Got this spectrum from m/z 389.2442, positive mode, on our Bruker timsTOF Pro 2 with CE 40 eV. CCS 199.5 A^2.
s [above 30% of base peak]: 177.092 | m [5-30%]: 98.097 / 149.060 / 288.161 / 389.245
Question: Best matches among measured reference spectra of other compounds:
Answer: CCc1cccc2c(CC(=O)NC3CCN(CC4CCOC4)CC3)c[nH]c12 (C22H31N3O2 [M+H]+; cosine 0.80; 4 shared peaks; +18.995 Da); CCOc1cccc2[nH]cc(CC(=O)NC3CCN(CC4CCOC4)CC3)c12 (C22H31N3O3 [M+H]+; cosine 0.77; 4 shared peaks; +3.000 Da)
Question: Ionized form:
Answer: [M+H]+
Question: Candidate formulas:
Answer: C22H32N2O4 (+1.8 ppm), C25H31F3 (-2.2 ppm), C20H34F2N2OS (+2.4 ppm); 44 CHNOPSFCl formulas within 10 ppm
Question: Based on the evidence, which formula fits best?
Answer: C22H32N2O4
Question: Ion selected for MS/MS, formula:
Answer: C22H33N2O4+
Question: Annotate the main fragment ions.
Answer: 288.161 C17H22NO3+; 177.092 C11H13O2+; 149.060 C9H9O2+; 98.097 C6H12N+
Question: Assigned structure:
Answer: CC(C)(C(=O)NC1CCN(CC2CCOC2)CC1)c1ccc2c(c1)OCCO2
